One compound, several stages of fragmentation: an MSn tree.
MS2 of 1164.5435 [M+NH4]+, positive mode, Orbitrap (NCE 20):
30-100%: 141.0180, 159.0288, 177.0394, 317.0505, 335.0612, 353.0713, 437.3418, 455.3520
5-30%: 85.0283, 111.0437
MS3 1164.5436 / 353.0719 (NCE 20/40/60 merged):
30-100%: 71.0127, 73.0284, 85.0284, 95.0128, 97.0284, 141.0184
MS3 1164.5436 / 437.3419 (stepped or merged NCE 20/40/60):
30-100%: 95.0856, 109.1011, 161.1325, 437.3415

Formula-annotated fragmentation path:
C54H86NO26+, minus C24H41NO24 gives C30H45O2+
FORMULA	C54H82O26
CLASS	Terpene glycosides
SMILES	CC1OC(OC2C(OC3C(OC4C(OC5CCC6(C)C(CCC7(C)C6CC=C6C8CC(C)(C(=O)O)CCC8(C)CCC67C)C5(C)CO)OC(C(=O)O)C(O)C4O)OC(C(=O)O)C(O)C3O)OC(C(=O)O)C(O)C2O)C(O)C(O)C1O
